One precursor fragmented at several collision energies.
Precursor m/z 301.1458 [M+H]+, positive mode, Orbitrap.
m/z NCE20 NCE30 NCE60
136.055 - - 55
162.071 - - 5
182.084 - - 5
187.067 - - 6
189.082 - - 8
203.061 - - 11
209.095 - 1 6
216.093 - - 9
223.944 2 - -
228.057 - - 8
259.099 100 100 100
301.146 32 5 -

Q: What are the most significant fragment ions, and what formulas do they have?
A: 259.099 C13H12FN4O+
Q: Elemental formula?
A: C16H17FN4O
Q: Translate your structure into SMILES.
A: c12c(C)nnc(OC(C)C)c1nn(-c1ccccc1F)c2C
